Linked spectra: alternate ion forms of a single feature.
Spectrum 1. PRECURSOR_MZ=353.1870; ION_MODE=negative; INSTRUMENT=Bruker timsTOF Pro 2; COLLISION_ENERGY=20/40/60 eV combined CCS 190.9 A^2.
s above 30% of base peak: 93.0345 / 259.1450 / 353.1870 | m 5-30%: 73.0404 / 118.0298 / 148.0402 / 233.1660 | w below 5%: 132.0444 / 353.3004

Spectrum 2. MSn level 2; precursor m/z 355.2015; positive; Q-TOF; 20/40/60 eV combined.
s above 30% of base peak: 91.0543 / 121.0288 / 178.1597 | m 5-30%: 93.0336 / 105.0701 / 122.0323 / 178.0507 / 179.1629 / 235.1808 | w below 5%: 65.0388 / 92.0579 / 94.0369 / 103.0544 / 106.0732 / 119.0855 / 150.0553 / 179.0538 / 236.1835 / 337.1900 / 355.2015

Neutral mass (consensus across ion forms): 354.1943 from 353.1870 as [M-H]-; 354.1942 from 355.2015 as [M+H]+
1. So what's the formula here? C21H26N2O3
2. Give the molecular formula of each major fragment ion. from the [M+H]+ precursor, 178.1597 C12H20N+, 121.0288 C7H5O2+, 105.0701 C8H9+, 93.0336 C6H5O+, 91.0543 C7H7+
3. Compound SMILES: CC(C)C(CNC(=O)CNC(=O)c1ccc(O)cc1)Cc1ccccc1
